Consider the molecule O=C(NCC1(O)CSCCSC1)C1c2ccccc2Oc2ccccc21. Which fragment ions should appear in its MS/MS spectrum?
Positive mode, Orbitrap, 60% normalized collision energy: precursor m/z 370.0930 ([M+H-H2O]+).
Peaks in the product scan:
HIGH (30-100%)	181.0647 [C13H9O+]
MID (5-30%)	85.0103 [C4H5S+],99.0259 [C5H7S+],116.9824 [C4H5S2+],145.0137 [C6H9S2+]
LOW (0-5%)	61.0103 [C2H5S+],104.9824 [C3H5S2+],111.0259 [C6H7S+]
